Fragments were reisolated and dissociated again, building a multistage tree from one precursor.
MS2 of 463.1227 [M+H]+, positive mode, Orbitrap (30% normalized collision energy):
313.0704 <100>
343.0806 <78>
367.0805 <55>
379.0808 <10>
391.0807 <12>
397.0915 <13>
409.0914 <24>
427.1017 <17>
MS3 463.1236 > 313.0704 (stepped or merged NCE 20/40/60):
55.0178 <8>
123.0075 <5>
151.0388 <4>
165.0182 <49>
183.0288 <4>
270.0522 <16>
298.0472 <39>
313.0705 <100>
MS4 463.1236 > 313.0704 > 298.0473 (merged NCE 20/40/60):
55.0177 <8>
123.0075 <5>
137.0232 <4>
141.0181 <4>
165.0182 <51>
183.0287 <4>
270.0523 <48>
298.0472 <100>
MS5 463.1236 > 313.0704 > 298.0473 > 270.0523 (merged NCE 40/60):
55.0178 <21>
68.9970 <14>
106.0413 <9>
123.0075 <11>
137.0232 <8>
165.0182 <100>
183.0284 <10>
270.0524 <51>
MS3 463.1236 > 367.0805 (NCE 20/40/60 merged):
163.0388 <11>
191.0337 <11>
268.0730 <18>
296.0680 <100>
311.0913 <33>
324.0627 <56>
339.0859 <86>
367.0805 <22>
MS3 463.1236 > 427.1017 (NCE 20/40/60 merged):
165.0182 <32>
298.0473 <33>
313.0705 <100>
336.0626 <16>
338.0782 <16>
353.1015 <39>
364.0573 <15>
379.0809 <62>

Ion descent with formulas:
C22H23O11+ -(C5H10O5)-> C17H13O6+ -(CH3)-> C16H10O6+ -(CO)-> C15H10O5+
C22H23O11+ -(C2H8O4)-> C20H15O7+
C22H23O11+ -(H4O2)-> C22H19O9+
Formula	C22H22O11
Np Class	Shikimates and Phenylpropanoids > Flavonoids > Flavones
Smiles	COc1cc(-c2cc(=O)c3c(O)c(C4OC(CO)C(O)C(O)C4O)c(O)cc3o2)ccc1O
Name	Isoscoparin
Reported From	Isatis tinctoria, Gentiana sino-ornata, Gentiana orbicularis, Gentiana lutea and others
